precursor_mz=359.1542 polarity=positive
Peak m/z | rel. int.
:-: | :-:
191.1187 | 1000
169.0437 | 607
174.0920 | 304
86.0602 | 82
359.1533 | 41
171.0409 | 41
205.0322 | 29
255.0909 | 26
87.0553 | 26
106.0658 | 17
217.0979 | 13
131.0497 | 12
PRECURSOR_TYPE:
[M+H]+
Monoisotopic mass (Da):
358.1463
Formulas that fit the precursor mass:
C12H21F3N4O5 (+1.4 ppm), C18H22N4O2S (+1.6 ppm), C12H27ClN4O4S (+7.7 ppm); 78 CHNOPSFCl formulas within 10 ppm
Proposed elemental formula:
C18H22N4O2S
Fragment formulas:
191.1187 C11H15N2O+, 174.0920 C11H12NO+, 169.0437 C7H9N2OS+, 86.0602 C4H8NO+
Present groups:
lactam, urea, benzene ring, thiazole
Resolved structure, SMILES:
C1(=O)CC(c2ccccc2)N(C(=O)Nc2ncc(CCC)s2)CCN1
Instrument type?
Bruker timsTOF Pro 2
Collision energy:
20 eV
Collision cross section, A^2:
183.6
